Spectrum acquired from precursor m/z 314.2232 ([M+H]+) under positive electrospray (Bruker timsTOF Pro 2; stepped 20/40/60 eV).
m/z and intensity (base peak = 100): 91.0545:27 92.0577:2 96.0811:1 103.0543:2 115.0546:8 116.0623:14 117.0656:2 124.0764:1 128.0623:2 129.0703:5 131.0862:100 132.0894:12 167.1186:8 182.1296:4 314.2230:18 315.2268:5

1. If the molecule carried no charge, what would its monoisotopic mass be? 313.2154
2. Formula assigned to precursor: C19H28N3O+
3. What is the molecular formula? C19H27N3O
4. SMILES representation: CN1CCC2(CCN(C(=O)NCc3ccc(C4CC4)cc3)C2)C1
